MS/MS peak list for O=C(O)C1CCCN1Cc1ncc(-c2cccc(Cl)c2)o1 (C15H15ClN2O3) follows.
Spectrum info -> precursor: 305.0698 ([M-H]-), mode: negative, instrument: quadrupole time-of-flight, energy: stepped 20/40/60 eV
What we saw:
135.996(7.6) / 138.056(2.9) / 178.006(100.0) "C9H5ClNO-" / 229.079(5.8) / 261.080(17.6) "C14H14ClN2O-" / 305.068(50.1) "C15H14ClN2O3-"
Ion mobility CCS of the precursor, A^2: 237.8
